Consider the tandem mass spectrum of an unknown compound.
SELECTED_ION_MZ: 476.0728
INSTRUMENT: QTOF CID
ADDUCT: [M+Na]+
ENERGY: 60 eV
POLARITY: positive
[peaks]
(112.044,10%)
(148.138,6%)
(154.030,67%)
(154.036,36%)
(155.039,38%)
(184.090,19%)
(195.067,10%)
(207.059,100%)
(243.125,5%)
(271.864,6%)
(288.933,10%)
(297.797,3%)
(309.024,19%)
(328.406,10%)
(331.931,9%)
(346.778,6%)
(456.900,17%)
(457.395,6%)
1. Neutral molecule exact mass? 453.0828
2. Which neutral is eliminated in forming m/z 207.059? C9H9FNNaO4S
3. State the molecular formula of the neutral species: C19H20FN3O5S2
4. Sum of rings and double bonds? 11
5. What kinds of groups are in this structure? ester; sulfonamide; benzene ring; thiophene; pyrimidine; aryl fluoride
6. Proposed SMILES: Cc1sc2nc(C(C)OC(=O)CCNS(=O)(=O)c3ccccc3F)[nH]c(=O)c2c1C
